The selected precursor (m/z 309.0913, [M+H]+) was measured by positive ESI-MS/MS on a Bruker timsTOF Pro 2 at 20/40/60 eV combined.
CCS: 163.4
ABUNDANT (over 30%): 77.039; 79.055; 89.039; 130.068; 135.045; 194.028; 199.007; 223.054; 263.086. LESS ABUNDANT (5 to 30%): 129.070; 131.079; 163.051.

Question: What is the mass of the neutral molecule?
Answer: 308.0831
Question: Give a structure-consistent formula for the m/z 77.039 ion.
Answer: C6H5+
Question: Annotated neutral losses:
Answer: CH2O2 (formic acid (or H2O + CO)) to 263.086
Question: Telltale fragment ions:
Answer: 77.039 = phenyl
Question: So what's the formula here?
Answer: C14H16N2O4S
Question: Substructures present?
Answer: carboxylic acid, nitrile, sulfonamide, benzene ring
Question: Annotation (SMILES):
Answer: C=CCN(CCC#N)S(=O)(=O)c1cccc(CC(=O)O)c1
